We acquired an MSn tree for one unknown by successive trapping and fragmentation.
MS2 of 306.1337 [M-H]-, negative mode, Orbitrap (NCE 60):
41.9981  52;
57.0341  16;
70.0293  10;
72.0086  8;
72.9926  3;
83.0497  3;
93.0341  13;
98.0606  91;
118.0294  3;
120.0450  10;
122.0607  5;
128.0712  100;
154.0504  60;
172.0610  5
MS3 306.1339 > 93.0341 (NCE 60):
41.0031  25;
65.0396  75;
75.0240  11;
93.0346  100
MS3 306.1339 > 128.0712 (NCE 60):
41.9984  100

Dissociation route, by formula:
C16H20NO5- -(C10H15NO4)-> C6H5O-
C16H20NO5- -(C10H10O3)-> C6H10NO2-
Formula	C16H21NO5
Smiles	CCOc1ccccc1CNC(=O)C1CC(C)C(C(=O)O)O1
Name	rac-(2R,3R,5R)-5-{[(2-ethoxyphenyl)methyl]carbamoyl}-3-methyloxolane-2-carboxylic acid
